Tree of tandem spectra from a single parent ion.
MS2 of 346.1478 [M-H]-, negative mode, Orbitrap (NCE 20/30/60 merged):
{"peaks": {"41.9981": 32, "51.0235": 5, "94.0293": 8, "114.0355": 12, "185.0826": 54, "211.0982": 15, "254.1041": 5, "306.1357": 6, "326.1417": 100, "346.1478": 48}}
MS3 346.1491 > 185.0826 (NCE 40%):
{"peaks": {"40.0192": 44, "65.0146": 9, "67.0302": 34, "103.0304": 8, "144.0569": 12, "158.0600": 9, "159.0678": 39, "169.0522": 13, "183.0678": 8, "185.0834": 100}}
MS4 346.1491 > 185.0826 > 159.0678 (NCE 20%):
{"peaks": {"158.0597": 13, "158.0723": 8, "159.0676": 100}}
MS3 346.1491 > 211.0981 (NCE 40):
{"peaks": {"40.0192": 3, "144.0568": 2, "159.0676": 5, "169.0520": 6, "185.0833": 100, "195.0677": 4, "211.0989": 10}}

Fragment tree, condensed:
C17H18F2N5O- -(C7H9F2NO)-> C10H9N4- -(C2H2)-> C8H7N4-
C17H18F2N5O- -(C5H7F2NO)-> C12H11N4-
Determine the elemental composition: C17H19F2N5O. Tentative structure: C=CCC(F)(F)C(=O)N1CCN(c2cc(-c3cccnc3)[nH]n2)CC1.
